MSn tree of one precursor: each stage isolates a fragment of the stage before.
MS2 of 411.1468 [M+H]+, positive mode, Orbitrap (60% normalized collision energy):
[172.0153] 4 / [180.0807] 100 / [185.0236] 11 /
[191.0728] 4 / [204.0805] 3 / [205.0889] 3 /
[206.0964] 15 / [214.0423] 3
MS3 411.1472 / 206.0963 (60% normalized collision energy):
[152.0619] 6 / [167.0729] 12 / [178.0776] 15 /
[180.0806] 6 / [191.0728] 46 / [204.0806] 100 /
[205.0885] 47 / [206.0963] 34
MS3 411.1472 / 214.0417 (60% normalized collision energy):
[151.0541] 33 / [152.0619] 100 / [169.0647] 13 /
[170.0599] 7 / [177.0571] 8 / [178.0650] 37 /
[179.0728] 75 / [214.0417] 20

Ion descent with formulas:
C23H24ClN2O3+, minus C8H12ClNO3 gives C15H12N+
FORMULA: C23H23ClN2O3
SMILES: Clc1cc(OC)c(NCC(O)Cn2c3ccccc3c3ccccc32)cc1OC
